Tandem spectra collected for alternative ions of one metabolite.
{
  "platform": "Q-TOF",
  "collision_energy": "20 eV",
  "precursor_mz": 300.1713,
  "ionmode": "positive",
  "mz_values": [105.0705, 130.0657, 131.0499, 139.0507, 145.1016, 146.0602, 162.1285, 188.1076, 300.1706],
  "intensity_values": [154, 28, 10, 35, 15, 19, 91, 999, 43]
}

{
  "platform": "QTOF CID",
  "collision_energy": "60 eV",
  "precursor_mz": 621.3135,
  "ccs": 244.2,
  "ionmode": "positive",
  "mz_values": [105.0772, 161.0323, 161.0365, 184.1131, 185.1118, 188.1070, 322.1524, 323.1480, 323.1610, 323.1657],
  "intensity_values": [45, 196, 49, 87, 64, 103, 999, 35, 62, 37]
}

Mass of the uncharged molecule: 299.1640 from 300.1713 as [M+H]+, 299.1621 from 621.3135 as [2M+Na]+.
1. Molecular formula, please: C17H21N3O2
2. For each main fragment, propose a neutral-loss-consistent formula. from the [2M+Na]+ precursor, 322.1524 C17H21N3NaO2+; 188.1070 C12H14NO+; 161.0323 C6H6N2NaO2+
3. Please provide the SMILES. C=CCN(CCc1ccccc1)C(=O)NCc1cc(C)on1
